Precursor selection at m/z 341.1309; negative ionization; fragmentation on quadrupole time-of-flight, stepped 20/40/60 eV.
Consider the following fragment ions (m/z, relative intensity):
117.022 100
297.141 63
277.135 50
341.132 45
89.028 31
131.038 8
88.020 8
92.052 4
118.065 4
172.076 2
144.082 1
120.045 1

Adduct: [M-H]-
Formula: C19H19FN2O3
Smiles: O=C(O)c1ccc(C(=O)NCC2CCCN2c2ccccc2)c(F)c1
